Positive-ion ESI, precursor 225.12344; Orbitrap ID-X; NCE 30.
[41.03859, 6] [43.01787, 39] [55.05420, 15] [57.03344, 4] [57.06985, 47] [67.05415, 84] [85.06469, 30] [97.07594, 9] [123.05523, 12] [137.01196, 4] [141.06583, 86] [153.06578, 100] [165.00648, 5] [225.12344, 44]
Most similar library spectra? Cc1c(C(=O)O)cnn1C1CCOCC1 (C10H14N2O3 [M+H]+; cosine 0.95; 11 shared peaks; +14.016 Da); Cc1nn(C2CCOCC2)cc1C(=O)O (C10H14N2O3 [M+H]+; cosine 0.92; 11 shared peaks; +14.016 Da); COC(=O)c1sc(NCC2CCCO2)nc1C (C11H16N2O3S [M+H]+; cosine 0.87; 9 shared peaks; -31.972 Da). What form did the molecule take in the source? [M+H]+. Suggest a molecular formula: C11H16N2O3. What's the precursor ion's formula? C11H17N2O3+. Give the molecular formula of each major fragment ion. 153.06578 C7H9N2O2+, 141.06583 C6H9N2O2+, 67.05415 C5H7+. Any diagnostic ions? 57.06985 = butyl cation. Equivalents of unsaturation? 5. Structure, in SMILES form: OC(=O)c1c(C)nn(C2CCOCC2)c1C.
